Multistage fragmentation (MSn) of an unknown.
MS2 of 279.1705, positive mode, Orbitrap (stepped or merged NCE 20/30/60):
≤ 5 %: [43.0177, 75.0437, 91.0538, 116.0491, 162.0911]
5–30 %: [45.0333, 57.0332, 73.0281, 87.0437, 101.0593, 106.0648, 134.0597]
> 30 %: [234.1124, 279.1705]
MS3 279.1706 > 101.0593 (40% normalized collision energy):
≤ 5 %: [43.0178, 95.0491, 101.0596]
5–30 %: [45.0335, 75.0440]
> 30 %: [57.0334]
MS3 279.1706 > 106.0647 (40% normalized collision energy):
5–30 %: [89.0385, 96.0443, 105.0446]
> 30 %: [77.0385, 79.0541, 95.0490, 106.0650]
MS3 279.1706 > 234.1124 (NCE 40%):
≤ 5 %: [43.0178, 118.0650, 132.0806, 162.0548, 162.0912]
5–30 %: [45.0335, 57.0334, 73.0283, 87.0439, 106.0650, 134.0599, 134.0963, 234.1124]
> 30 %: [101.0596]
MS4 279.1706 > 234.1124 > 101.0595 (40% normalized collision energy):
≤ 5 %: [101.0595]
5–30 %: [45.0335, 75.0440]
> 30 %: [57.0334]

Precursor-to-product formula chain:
C15H23N2O3+ -(C10H14N2O)-> C5H9O2+
C15H23N2O3+ -(C8H15NO3)-> C7H8N+
C15H23N2O3+ -(C2H7N)-> C13H16NO3+ -(C8H7NO)-> C5H9O2+
{"adduct": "[M+H]+", "formula": "C15H22N2O3", "smiles": "CCNCc1ccccc1NC(=O)C1OCCOC1C"}
